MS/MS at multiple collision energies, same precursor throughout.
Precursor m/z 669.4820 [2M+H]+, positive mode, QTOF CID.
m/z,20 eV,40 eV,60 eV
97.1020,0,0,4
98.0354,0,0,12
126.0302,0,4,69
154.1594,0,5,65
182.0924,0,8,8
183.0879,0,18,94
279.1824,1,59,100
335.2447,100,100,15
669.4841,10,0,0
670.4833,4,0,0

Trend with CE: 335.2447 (C18H31N4O2+) dominant early, 279.1824 (C14H23N4O2+) dominant late.
Q: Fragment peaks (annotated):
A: 335.2447 C18H31N4O2+; 279.1824 C14H23N4O2+; 183.0879 C7H11N4O2+; 154.1594 C10H20N+; 126.0302 C4H4N3O2+; 98.0354 C3H4N3O+
Q: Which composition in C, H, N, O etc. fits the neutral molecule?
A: C18H30N4O2
Q: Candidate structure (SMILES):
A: CC1CCC(N(C(=O)Cn2cnn(C(C)(C)C)c2=O)C2CC2)CC1
